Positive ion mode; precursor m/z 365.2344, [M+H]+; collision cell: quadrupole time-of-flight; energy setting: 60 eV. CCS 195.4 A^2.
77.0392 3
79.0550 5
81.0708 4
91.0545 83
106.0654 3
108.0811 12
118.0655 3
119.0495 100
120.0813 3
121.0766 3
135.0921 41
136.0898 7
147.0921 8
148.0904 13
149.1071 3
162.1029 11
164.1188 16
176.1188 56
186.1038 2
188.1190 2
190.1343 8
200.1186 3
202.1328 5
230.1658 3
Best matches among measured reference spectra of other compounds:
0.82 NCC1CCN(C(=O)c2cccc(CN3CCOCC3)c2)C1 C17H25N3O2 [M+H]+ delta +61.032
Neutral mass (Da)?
364.2263
Which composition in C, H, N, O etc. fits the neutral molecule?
C22H28N4O
Annotate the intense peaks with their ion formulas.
176.1188 C10H14N3+, 119.0495 C8H7O+, 91.0545 C7H7+
What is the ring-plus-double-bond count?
11
Groups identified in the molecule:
amide, benzene ring, piperidine, pyrimidine
Write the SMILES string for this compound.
N1(c2nc(C)nc3c2CCCC3)CCC(NC(=O)c2ccccc2C)CC1
Exam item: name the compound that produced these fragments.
2-methyl-N-[1-(2-methyl-5,6,7,8-tetrahydroquinazolin-4-yl)piperidin-4-yl]benzamide
